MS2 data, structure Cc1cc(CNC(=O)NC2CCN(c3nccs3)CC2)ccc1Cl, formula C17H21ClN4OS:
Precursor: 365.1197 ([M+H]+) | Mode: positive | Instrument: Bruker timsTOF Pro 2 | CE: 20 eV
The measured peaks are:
30-100%	210.070, 365.121
5-30%	139.032, 167.065, 184.091
0-5%	348.094
CCS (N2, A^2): 180.0
